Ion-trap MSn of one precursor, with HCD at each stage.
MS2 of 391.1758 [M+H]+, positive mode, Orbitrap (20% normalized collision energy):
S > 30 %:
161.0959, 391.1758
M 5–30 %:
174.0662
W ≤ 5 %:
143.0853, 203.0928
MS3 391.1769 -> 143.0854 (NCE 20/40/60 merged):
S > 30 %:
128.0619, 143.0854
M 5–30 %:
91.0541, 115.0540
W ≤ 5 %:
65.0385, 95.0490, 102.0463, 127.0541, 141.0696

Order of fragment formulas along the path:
C22H23N4O3+ -(C11H12N4O3)-> C11H11+
Formula: C22H22N4O3
Smiles: O=C(N1CC(c2nc(-c3ccncc3)no2)C1)C1(c2ccccc2)CCOCC1
